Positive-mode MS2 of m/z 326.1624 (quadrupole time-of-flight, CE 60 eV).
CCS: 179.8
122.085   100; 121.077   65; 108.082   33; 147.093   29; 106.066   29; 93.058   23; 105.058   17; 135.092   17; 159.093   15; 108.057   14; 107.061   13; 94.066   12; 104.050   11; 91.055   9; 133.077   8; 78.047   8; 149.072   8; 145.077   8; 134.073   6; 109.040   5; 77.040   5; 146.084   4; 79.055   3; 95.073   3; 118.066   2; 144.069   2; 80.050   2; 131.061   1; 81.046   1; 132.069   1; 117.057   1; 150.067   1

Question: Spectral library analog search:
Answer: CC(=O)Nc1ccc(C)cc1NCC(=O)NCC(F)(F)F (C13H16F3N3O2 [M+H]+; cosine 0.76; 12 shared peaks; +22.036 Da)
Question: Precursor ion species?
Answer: [M+H]+
Question: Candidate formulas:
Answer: C12H22F3N5S (+1.0 ppm), C9H21ClFN9O (+3.0 ppm), C17H19N5O2 (+3.8 ppm), C9H23N7O4S (+5.8 ppm), C14H23N5O2S (-6.5 ppm); 28 CHNOPSFCl formulas within 10 ppm
Question: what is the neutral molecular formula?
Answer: C17H19N5O2
Question: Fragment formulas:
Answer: 159.093 C10H11N2+, 147.093 C9H11N2+, 135.092 C8H11N2+, 122.085 C7H10N2+, 121.077 C7H9N2+, 108.082 C7H10N+, 106.066 C7H8N+, 105.058 C7H7N+
Question: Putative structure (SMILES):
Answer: CC(=O)Nc1ccc(C)cc1NCc1cc(-c2cnn(C)c2)no1
